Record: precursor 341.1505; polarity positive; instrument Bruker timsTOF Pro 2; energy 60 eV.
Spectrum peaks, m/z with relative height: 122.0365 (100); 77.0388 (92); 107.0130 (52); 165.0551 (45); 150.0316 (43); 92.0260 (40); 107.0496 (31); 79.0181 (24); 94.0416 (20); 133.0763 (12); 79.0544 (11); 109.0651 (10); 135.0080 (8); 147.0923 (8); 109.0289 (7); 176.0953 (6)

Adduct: [M+H]+
Formula: C19H20N2O4
Groups: amide, lactam, methoxy, benzene ring
Smiles: COc1ccc(OC)c(C(=O)Nc2ccc3c(c2)CCC(=O)N3C)c1
